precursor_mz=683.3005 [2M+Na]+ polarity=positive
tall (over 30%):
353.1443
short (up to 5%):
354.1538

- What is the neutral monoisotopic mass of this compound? 330.1544
- Assigned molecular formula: C19H20F2N2O
- MS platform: Bruker timsTOF Pro 2
- Collision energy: 20 eV
- Collision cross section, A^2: 293.9
